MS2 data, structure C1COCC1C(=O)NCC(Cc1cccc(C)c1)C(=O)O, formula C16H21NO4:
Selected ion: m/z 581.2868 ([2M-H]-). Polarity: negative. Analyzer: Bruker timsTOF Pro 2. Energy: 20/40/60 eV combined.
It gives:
84.046 (22, C4H6NO-), 114.056 (157, C5H8NO2-), 192.103 (22, C11H14NO2-), 290.141 (999, C16H20NO4-)
Collision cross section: 244.7
